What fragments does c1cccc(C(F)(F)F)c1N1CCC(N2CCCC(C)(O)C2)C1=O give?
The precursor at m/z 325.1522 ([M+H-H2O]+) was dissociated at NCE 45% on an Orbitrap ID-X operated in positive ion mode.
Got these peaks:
82.065 53 C5H8N+
96.080 21 C6H10N+
97.088 100 C6H11N+
98.096 5 C6H12N+
108.080 2 C7H10N+
124.112 14 C8H14N+
126.127 2 C8H16N+
136.112 2 C9H14N+
154.046 3 C8H6F2N+
174.052 8 C8H7F3N+
209.064 10 C11H9F2NO+
237.083 8 C12H11F2N2O+
257.089 3 C12H12F3N2O+
325.152 3 C17H20F3N2O+
